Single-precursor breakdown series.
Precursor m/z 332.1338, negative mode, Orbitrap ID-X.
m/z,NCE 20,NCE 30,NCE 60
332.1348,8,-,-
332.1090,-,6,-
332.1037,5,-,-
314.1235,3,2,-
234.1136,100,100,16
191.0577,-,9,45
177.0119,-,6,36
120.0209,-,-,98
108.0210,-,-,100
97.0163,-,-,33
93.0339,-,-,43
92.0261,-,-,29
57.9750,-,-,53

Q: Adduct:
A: [M-H]-
Q: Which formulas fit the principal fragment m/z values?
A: 234.1136 C13H16NO3-; 191.0577 C10H9NO3-; 120.0209 C7H4O2-; 93.0339 C6H5O-; 92.0261 C6H4O-
Q: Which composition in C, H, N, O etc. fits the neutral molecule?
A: C18H23NO3S
Q: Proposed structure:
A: CC(C)Oc1ccc(C(=O)NCC(C)(O)Cc2ccsc2)cc1
